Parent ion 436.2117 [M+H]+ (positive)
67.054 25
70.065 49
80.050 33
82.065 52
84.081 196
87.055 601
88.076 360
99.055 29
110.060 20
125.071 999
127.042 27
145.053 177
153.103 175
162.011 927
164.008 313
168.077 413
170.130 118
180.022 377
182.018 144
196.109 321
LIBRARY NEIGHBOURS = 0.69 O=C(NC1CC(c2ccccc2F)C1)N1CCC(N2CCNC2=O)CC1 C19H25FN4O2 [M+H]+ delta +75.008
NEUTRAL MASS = 435.2037
CANDIDATE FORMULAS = C14H29F4N7O2S (+1.1 ppm), C21H30ClN5O3 (+1.6 ppm), C13H34ClN7O5S (+3.1 ppm), C19H34FN3O3S2 (+4.3 ppm), C27H27F2NO2 (+7.9 ppm); 125 CHNOPSFCl formulas within 10 ppm
FORMULA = C21H30ClN5O3
FRAGMENTS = 180.022 C9H7ClNO+; 168.077 C7H10N3O2+; 162.011 C9H5ClN+; 153.103 C8H13N2O+; 125.071 C6H9N2O+; 88.076 C4H10NO+; 87.055 C3H7N2O+; 84.081 C5H10N+
GROUPS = tertiary amine; urea; benzene ring; piperidine; morpholine; aryl chloride
SMILES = O=C(NCC(c1ccc(Cl)cc1)N1CCOCC1)N1CCC(N2CCNC2=O)CC1
INSTRUMENT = Bruker timsTOF Pro 2
COLLISION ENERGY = 60 eV
CCS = 201.2
